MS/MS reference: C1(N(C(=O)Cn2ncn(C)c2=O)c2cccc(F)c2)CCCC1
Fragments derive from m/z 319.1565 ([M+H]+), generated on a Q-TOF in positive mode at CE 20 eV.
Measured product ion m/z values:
112.0508 972
140.0460 501
233.0845 96
251.0948 999
319.1574 520
CCS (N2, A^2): 173.4
